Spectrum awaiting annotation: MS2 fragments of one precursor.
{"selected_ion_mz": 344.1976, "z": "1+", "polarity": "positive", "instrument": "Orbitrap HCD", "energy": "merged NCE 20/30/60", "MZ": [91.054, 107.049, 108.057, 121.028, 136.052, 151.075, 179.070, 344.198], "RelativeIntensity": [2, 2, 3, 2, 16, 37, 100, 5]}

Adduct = [M+H]+
Formula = C19H25N3O3
Smiles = COc1cc(C)c(C(=O)N2CCCC2c2c(C)n[nH]c2C)cc1OC
